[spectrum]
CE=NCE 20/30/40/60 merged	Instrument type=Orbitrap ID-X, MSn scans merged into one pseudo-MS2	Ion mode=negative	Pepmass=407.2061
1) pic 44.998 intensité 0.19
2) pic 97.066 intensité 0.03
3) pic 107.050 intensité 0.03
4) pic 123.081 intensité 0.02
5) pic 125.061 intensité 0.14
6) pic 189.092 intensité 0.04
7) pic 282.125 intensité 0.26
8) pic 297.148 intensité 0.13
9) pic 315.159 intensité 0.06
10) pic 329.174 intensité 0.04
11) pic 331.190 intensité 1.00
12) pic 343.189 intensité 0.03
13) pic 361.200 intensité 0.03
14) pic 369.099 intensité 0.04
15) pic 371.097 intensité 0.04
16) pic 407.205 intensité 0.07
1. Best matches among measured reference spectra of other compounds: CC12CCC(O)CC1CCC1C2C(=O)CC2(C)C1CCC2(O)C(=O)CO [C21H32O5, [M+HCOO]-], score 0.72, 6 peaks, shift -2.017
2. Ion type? [M+HCOO]-
3. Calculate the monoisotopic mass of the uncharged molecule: 362.2093
4. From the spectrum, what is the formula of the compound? C21H30O5
5. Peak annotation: 331.190 C20H27O4-; 329.174 C20H25O4-; 315.159 C19H23O4-; 297.148 C19H21O3-; 282.125 C18H18O3-; 189.092 C12H13O2-; 125.061 C7H9O2-
6. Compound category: Hydroxysteroids
7. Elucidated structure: CC12CCC(=O)C=C1CCC1C2C(O)CC2(C)C1CCC2(O)C(=O)CO
8. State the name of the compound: hydrocortisone
